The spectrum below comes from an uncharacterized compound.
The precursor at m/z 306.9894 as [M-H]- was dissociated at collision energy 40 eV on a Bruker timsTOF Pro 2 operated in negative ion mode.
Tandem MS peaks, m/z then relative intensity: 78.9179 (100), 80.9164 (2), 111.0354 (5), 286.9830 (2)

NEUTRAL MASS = 307.9961
PRECURSOR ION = C13H9BrFN2O-
FRAGMENTS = 111.0354 C5H4FN2-, 78.9179 Br-
DIAGNOSTIC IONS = 78.9179 = bromide
FORMULA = C13H10BrFN2O
RDBE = 9
GROUPS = amide; benzene ring; pyridine; aryl fluoride; aryl bromide
SMILES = O=C(Cc1cccc(Br)c1)Nc1ccncc1F
